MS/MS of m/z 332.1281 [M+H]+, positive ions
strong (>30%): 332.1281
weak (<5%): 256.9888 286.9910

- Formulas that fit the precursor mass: C21H17NO3 (-0.1 ppm), C11H15F2N7O3 (+1.1 ppm), C8H20Cl2FN9 (+1.7 ppm), C11H26NO6PS (-3.1 ppm), C14H14FN7O2 (+4.6 ppm); 31 CHNOPSFCl formulas within 5 ppm
- What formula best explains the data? C21H17NO3
- MS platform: Orbitrap ID-X
- Energy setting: NCE 20
